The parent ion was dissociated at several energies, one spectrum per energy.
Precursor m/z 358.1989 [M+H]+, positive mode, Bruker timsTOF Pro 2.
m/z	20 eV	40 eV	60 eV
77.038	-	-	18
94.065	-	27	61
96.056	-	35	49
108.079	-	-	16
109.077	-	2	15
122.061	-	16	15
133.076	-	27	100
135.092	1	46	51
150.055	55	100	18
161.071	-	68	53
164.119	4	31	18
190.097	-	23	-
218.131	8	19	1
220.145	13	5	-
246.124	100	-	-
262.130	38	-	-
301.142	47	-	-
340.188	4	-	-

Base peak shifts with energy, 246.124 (C13H16N3O2+) first, then 133.076 (C8H9N2+) at the top of the ramp.
Q: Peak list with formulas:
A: 301.142 C14H17N6O2+; 262.130 C12H16N5O2+; 246.124 C13H16N3O2+; 220.145 C12H18N3O+; 218.131 C12H16N3O+; 190.097 C10H12N3O+; 164.119 C9H14N3+; 161.071 C9H9N2O+
Q: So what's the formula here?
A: C17H23N7O2
Q: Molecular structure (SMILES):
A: Cc1c(C2C(C(=O)NCc3ncn(C)n3)CC(=O)N2C2CC2)cnn1C
